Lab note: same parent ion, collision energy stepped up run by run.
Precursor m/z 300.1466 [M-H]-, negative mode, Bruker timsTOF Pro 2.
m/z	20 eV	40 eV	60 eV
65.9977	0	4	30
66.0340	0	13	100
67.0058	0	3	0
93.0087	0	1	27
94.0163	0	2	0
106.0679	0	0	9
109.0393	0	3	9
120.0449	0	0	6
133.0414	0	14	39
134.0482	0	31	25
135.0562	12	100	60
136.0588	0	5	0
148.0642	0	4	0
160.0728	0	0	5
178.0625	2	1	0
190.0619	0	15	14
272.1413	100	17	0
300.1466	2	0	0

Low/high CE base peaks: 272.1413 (C15H18N3O2-) / 66.0340 (C4H4N-).
Q: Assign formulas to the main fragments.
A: 272.1413 C15H18N3O2-; 190.0619 C9H8N3O2-; 135.0562 C7H7N2O-; 133.0414 C7H5N2O-; 93.0087 C4HN2O-; 66.0340 C4H4N-
Q: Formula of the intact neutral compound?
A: C15H19N5O2
Q: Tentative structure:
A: CC1(C2CCN(C(=O)c3cc(=O)[nH]c(C4CC4)n3)CC2)N=N1
